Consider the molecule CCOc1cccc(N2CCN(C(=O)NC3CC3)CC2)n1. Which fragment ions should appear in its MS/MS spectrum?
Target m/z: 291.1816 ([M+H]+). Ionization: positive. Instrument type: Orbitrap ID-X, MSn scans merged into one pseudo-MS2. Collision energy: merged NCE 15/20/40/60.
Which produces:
strong (>30%): 137.071 [C7H9N2O+] 208.145 [C11H18N3O+]
medium (5-30%): 44.049 [C2H6N+] 94.029 [C5H4NO+] 165.102 [C9H13N2O+] 180.113 [C9H14N3O+] 234.124 [C12H16N3O2+] 291.182 [C15H23N4O2+]
